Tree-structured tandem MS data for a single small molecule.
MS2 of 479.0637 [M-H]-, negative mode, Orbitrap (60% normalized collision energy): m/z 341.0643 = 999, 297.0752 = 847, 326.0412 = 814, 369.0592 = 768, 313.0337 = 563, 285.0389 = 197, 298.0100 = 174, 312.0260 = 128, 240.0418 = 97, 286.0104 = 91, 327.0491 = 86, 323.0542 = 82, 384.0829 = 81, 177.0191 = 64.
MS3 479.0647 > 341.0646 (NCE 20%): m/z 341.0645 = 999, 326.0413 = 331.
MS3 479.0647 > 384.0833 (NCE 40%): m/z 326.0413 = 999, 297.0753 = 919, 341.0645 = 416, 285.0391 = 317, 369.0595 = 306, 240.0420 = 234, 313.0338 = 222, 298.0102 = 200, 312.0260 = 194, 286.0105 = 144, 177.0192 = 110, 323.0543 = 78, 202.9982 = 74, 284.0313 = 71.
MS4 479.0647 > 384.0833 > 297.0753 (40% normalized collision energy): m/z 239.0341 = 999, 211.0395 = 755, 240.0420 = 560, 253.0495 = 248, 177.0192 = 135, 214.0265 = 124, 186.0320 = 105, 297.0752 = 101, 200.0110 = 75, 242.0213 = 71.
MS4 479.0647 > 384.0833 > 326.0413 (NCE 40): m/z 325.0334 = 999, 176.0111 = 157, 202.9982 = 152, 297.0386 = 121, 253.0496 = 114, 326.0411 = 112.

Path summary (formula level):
C21H19O11S- -(C3H6O4S)-> C18H13O7-
C21H19O11S- -(CH3O3S)-> C20H16O8- -(C3H3O3)-> C17H13O5-
C21H19O11S- -(CH3O3S)-> C20H16O8- -(C3H6O)-> C17H10O7-
FORMULA	C21H20O11S
CLASS	Benzopyrans / 1-benzopyrans
SMILES	COc1c2c(c(O)c3c(=O)c4c(OC)c(OS(=O)(=O)O)ccc4oc13)C1CCCC(C)(O2)O1
